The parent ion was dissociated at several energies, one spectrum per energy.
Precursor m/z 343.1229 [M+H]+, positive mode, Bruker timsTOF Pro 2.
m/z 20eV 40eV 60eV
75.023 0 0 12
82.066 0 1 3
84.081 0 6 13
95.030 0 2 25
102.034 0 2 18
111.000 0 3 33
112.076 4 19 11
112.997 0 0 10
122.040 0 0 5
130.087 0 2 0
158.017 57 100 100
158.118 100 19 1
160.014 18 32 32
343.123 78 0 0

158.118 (C8H16NO2+) dominates at low energy and 158.017 (C7H6ClFN+) at high energy.
FORMULA	C16H20ClFN2O3
SMILES	CCOC(=O)C1CCN(C(=O)CNc2c(F)cccc2Cl)CC1
